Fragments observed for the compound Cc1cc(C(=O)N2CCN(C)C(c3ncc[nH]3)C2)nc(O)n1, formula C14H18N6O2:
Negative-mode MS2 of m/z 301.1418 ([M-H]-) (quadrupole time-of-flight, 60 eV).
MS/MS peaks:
81.045 | 0.290 C4H5N2-; 91.028 | 0.051 C5H3N2-; 109.040 | 1.000 C5H5N2O-; 118.040 | 0.065 C6H4N3-
132.057 | 0.058 C7H6N3-; 148.052 | 0.025 C7H6N3O-
CCS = 179.5
